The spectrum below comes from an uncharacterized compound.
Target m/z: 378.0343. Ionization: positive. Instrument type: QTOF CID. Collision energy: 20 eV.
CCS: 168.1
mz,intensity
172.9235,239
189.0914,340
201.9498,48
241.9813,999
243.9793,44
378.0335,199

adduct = [M+H]+
formula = C17H16BrNO4
smiles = O=C(c1occc1Br)N1CCCC1c1cccc2c1OCCO2
